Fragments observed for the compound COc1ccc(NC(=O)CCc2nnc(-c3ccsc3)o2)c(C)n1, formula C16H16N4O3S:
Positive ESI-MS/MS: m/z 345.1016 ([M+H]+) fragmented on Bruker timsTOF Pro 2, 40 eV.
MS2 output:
strong (>30%): 136.022 207.023 [C9H7N2O2S+]
medium (5-30%): 109.011 110.007 110.991 124.064 [C6H8N2O+] 137.017 [C6H5N2S+] 139.087 [C7H11N2O+] 165.012 [C7H5N2OS+] 175.088 [C10H11N2O+] 179.028 [C8H7N2OS+] 285.081 [C14H13N4OS+]
